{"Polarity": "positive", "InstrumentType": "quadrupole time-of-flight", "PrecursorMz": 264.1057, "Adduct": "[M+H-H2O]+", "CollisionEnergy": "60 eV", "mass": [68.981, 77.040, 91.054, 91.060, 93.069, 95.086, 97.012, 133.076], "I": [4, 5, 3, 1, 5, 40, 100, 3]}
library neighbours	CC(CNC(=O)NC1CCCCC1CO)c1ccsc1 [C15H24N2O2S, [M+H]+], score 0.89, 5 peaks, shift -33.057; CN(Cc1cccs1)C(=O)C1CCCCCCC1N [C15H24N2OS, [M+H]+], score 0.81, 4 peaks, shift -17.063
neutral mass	281.1086
candidate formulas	C12H13F2N5O (+0.6 ppm), C14H19NO3S (+1.5 ppm), C12H21F2NS2 (+2.3 ppm), C15H12FN5 (+4.7 ppm), C8H20N5O2PS (+5.2 ppm); 19 CHNOPSFCl formulas within 10 ppm
formula	C14H19NO3S
fragments	97.012 C5H5S+, 95.086 C7H11+, 93.069 C7H9+
rdbe	6
groups	carboxylic acid, amide, thiophene
smiles	O=C(Cc1ccsc1)NCC1(C(=O)O)CCCCC1
name	1-{[2-(thiophen-3-yl)acetamido]methyl}cyclohexane-1-carboxylic acid
